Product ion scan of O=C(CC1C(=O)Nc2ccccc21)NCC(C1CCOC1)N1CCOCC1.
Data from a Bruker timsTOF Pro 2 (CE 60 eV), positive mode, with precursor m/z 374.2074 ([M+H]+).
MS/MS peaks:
  174.0556=3 <C10H8NO2+>
  146.0610=100 <C9H8NO+>
  128.0504=79 <C9H6N+>
  118.0662=6 <C8H8N+>
  114.0922=3 <C6H12NO+>
  101.0393=2 <C8H5+>
  100.0767=10 <C5H10NO+>
  97.0656=5 <C6H9O+>
  96.0819=4 <C6H10N+>
  88.0763=2 <C4H10NO+>
  84.0814=3 <C5H10N+>
